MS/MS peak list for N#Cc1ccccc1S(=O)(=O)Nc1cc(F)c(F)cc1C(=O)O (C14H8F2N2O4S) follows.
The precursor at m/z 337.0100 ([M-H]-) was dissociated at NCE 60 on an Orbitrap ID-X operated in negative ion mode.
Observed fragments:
87.011 = 24%
107.017 = 11%
112.006 = 10%
117.045 = 43%
118.029 = 30%
127.023 = 35%
128.031 = 34% C6H4F2N-
132.012 = 6%
153.026 = 20%
182.040 = 18%
189.045 = 28%
202.047 = 100%
209.051 = 15%
227.042 = 56%
229.058 = 20%
257.053 = 25%
